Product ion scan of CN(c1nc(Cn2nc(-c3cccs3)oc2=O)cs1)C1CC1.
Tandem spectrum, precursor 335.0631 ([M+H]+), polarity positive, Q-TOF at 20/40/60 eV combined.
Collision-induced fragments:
> 335.0640 100 C14H15N4O2S2+;
> 291.0744 97 C13H15N4S2+;
> 167.0625 27 C8H11N2S+;
> 178.0439 24;
> 182.0753 16;
> 141.0440 16;
> 152.0343 15;
> 140.0320 14;
> 151.0329 11 C7H7N2S+;
> 193.0673 10;
> 86.0066 9 C3H4NS+;
> 192.0596 8;
> 138.0286 8;
> 133.0765 6;
> 195.0052 6;
> 166.0448 6
CCS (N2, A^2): 176.2
